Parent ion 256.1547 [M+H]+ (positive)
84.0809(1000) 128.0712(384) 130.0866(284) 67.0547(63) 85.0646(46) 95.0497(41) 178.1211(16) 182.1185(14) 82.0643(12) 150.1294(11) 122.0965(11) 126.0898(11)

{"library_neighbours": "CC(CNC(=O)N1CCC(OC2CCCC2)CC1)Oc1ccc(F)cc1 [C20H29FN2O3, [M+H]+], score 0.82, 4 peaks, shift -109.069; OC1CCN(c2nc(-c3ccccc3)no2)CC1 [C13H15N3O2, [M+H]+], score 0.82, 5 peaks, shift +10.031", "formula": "C13H21NO4", "fragments": "130.0866 C6H12NO2+, 128.0712 C6H10NO2+, 84.0809 C5H10N+", "diagnostic_ions": "84.0809 = tetrahydropyridinium (piperidine type)", "groups": "carboxylic acid; amide; methoxy; piperidine", "smiles": "O=C(O)C1CCCCN1C(=O)CC1(OC)CCC1", "name": "(2R)-1-[2-(1-methoxycyclobutyl)acetyl]piperidine-2-carboxylic acid", "instrument": "Bruker timsTOF Pro 2", "collision_energy": "40 eV", "ccs": "155.4"}
